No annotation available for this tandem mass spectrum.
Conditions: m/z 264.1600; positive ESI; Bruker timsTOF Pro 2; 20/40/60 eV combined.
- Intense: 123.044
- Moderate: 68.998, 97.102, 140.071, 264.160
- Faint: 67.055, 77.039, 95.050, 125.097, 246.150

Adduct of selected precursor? [M+H]+. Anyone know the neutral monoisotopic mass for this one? 263.1521. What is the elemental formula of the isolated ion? C15H22NO3+. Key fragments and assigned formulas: 140.071 C7H10NO2+; 125.097 C8H13O+; 123.044 C7H7O2+; 97.102 C7H13+; 95.050 C6H7O+. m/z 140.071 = C7H10NO2+. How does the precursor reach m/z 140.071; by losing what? C8H12O. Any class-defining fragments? 77.039 = phenyl. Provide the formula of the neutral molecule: C15H21NO3. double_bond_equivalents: 6. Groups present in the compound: amide, phenol, benzene ring. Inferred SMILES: c1(O)cc(O)cc(CNC(=O)CC2CCCCC2)c1.
